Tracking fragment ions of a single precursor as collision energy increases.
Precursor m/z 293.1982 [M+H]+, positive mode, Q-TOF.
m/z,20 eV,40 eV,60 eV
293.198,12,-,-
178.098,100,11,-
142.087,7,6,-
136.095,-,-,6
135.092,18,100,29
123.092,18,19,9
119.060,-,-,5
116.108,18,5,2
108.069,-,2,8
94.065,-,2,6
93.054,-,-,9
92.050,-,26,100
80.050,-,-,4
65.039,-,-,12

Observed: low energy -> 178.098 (C9H12N3O+) base peak; high energy -> 92.050 (C6H6N+) base peak.
{"fragments": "178.098 C9H12N3O+; 135.092 C8H11N2+; 123.092 C7H11N2+; 116.108 C6H14NO+; 92.050 C6H6N+; 65.039 C5H5+", "formula": "C15H24N4O2", "smiles": "CN(C)c1ncccc1CNC(=O)N1CCC(CO)CC1"}
